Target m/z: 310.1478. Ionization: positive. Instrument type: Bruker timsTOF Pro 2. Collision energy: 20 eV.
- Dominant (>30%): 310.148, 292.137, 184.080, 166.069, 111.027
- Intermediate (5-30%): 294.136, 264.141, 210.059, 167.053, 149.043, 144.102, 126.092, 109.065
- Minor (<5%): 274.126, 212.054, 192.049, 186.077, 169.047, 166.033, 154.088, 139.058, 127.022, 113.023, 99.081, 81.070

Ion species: [M+H]+. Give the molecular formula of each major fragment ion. 292.137 C16H22NO2S+, 184.080 C9H14NOS+, 167.053 C9H11OS+, 166.069 C9H12NS+, 111.027 C6H7S+. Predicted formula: C16H23NO3S. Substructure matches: amide, alcohol, thiophene. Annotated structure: CC1(CNC(=O)C2(O)CCCCC2)OCCc2sccc21.
